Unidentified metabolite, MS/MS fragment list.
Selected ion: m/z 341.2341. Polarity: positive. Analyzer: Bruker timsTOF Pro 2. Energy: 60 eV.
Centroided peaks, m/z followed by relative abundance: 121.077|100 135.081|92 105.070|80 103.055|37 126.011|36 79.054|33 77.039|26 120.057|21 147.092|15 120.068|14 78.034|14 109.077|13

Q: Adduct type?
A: [M+H]+
Q: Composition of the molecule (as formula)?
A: C20H28N4O
Q: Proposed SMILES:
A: COc1ccc(C(C)NCc2ccnc(N3CCN(C)CC3)c2)cc1
